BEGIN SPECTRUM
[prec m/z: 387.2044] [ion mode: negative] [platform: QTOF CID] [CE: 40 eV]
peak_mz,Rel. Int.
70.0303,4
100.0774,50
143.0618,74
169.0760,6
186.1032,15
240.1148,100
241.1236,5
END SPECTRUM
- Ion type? [M+HCOO]-
- MolecularFormula: C19H26N4O2
- Fragment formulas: 240.1148 C14H14N3O-, 186.1032 C11H12N3-, 169.0760 C11H9N2-, 143.0618 C9H7N2-, 100.0774 C5H10NO-
- What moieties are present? amide, benzene ring, pyridine
- Identify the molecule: 2,2-dimethyl-N-[2-({2-[(quinolin-2-yl)amino]ethyl}carbamoyl)ethyl]propanamide
- Annotated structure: CC(C)(C)C(=O)NCCC(=O)NCCNc1ccc2ccccc2n1
